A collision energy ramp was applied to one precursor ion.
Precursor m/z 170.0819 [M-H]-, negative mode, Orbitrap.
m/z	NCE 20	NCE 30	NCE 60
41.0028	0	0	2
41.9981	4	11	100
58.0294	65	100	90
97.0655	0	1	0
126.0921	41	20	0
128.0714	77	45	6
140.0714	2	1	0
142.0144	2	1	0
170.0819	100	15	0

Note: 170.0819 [C8H12NO3-] is the top peak at low CE, replaced by 41.9981 [CNO-] once the energy is high.
Fragment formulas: 128.0714 C6H10NO2-, 126.0921 C7H12NO-, 58.0294 C2H4NO-, 41.9981 CNO-
Chemical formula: C8H13NO3
Give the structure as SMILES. CC(=O)N1CCC(C)(C(=O)O)C1
Which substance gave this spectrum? 1-acetyl-3-methylpyrrolidine-3-carboxylic acid
